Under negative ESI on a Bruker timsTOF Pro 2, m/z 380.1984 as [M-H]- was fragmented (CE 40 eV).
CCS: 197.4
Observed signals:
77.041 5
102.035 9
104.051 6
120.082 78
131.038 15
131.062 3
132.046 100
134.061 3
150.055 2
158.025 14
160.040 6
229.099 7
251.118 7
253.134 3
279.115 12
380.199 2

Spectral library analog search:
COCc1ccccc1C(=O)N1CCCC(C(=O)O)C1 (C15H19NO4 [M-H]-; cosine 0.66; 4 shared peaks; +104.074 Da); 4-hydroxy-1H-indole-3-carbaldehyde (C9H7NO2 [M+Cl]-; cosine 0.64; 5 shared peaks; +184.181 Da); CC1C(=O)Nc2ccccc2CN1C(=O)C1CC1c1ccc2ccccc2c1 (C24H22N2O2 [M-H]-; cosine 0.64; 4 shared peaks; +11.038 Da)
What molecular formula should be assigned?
C22H27N3O3
Structure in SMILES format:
C1CCC(CO)N1C(=O)c1ccccc1NCC(=O)Nc1cccc(C)c1C
